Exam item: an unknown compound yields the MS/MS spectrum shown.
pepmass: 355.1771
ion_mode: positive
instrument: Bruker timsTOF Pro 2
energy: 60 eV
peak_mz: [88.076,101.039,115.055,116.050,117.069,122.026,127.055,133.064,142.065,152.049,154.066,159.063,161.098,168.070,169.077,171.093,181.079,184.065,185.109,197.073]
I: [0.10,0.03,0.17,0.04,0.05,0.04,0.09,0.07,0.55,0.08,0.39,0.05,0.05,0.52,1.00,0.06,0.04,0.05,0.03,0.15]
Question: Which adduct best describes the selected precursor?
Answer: [M+H]+
Question: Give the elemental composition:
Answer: C19H22N4O3
Question: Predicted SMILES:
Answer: CN(CC(=O)N1CCOCC1)C(=O)c1ccnc(-c2ccccc2)c1N
Question: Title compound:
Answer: 3-amino-N-methyl-N-[2-(morpholin-4-yl)-2-oxoethyl]-2-phenylpyridine-4-carboxamide
